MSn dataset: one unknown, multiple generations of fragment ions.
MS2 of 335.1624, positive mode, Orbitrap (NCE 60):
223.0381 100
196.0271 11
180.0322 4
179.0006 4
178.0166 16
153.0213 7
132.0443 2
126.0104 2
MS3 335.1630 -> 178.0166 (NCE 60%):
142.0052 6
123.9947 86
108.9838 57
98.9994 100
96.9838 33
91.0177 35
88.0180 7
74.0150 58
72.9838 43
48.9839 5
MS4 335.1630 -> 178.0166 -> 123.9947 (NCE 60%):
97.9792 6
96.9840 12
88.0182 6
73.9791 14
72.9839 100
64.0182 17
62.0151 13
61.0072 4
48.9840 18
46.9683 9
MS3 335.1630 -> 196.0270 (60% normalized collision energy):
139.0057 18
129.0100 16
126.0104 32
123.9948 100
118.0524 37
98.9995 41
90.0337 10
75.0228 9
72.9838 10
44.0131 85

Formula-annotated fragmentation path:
C17H24ClN4O+ -(C9H19NO)-> C8H5ClN3+ -(C2H2N2)-> C6H3ClN+
Q: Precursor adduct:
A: [M+H]+
Q: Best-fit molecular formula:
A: C17H23ClN4O
Q: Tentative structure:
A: CC(C)(C)CC(C)(C)NC(=O)c1cc(-n2cnnc2)ccc1Cl
